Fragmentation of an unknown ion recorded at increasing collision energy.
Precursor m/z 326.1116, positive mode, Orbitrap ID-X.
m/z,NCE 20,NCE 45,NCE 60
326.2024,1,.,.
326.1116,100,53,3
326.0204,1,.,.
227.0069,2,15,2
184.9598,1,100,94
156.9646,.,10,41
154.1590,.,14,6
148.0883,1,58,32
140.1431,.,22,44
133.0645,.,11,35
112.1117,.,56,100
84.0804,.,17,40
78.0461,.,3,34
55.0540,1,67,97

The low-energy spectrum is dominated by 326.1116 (C16H25BrNO+), the high-energy spectrum by 112.1117 (C7H14N+).
adduct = [M+H]+
fragments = 227.0069 C10H12BrO+; 184.9598 C7H6BrO+; 156.9646 C6H6Br+; 154.1590 C10H20N+; 148.0883 C10H12O+; 140.1431 C9H18N+; 133.0645 C9H9O+; 112.1117 C7H14N+
formula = C16H24BrNO
smiles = C(CCN1CCCCC1C)COc1ccccc1Br
name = 2-bromophenyl 4-(2-methyl-1-piperidinyl)butyl ether
